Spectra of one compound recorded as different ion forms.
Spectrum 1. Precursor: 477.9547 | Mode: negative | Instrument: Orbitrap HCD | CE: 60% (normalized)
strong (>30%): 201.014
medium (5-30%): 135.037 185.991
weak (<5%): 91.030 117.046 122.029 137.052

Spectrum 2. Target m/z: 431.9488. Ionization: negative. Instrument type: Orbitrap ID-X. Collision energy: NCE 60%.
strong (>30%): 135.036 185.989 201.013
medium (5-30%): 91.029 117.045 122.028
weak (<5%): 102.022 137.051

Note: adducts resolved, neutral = 432.9565 from 477.9547 as [M+HCOO]-, 432.9561 from 431.9488 as [M-H]-.
Question: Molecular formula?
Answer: C14H13BrFN3O3S2
Question: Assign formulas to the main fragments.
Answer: from the [M-H]- precursor, 117.045 C7H5N2-
Question: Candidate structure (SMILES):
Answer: CN1c2ccc(F)cc2N(CCNC(=O)c2cc(Br)cs2)S1(=O)=O
